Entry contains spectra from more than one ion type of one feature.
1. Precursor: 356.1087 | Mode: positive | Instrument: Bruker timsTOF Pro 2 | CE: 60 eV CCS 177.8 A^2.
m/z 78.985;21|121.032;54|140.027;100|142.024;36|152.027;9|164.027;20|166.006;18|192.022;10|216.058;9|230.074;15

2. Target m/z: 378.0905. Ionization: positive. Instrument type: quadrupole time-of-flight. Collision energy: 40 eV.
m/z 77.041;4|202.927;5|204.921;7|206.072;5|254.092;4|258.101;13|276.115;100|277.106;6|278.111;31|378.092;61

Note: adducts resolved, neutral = 355.1014 from 356.1087 as [M+H]+, 355.1013 from 378.0905 as [M+Na]+.
Question: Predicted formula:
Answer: C17H22ClNO3S
Question: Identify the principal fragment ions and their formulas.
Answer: from the [M+Na]+ precursor, 276.115 C16H19ClNO+; 258.101 C14H18ClNNa+; 206.072 C12H13ClN+; 77.041 C3H9S+
Question: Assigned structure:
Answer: CS(=O)(=O)CCCC(=O)N1CC2(CCCC2)c2cccc(Cl)c21
